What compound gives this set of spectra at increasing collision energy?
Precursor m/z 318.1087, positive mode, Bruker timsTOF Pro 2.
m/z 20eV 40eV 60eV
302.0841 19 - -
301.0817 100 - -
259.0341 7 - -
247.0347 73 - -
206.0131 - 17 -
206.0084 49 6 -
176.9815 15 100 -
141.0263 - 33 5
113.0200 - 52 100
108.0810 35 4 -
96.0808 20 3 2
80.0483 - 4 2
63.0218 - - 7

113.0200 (C6H3F2+) becomes the base peak at high energy, while 301.0817 (C13H15F2N2O2S+) holds that role at low energy.
adduct: [M+NH4]+
fragments: 301.0817 C13H15F2N2O2S+, 247.0347 C9H9F2N2O2S+, 206.0084 C7H6F2NO2S+, 176.9815 C6H3F2O2S+, 113.0200 C6H3F2+, 108.0810 C7H10N+, 96.0808 C6H10N+
formula: C13H14F2N2O2S
smiles: N#CCCN(CC1CC1)S(=O)(=O)c1cccc(F)c1F
